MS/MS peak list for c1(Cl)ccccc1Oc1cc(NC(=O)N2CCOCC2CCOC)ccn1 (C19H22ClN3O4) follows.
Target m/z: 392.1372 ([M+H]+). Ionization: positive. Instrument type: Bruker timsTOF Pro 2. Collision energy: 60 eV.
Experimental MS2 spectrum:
# major [> 30 %]
119.0245 [C6H3N2O+], 211.0507 [C12H7N2O2+], 247.0272 [C12H8ClN2O2+]
# moderate [5–30 %]
86.0608 [C4H8NO+], 91.0297 [C5H3N2+], 111.0002 [C6H4Cl+], 114.0555 [C5H8NO2+], 137.0351 [C6H5N2O2+], 138.0110, 183.0558 [C11H7N2O+], 184.0636
# minor [≤ 5 %]
76.0190 [C5H2N+], 128.0494, 141.0578 [C10H7N+], 155.0605 [C10H7N2+], 156.0686 [C10H8N2+], 158.0482, 176.0269 [C10H7ClN+], 219.0327 [C11H8ClN2O+], 222.0316
Ion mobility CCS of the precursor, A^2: 191.6
